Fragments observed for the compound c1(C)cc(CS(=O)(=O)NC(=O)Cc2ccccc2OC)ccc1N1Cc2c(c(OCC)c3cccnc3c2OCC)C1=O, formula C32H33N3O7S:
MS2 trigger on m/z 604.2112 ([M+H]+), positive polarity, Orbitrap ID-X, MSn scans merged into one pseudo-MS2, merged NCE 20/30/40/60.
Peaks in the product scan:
mz = [89.0386,120.0808,172.0396,200.0345,228.0661,289.0979,317.0927,375.1710];
abundance = [49,22,28,55,28,38,78,100];
label = ["C7H5+","C8H10N+","","","C13H10NO3+","","","C23H23N2O3+"]
